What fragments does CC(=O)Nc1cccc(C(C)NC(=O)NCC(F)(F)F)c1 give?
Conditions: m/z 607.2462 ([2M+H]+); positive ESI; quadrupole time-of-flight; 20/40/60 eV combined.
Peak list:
m/z (Th),Abund,annotation
120.080,9,C8H10N+
162.092,100,C10H12NO+
205.097,8,C11H13N2O2+
304.126,32,C13H17F3N3O2+
Ion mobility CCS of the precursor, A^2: 221.0
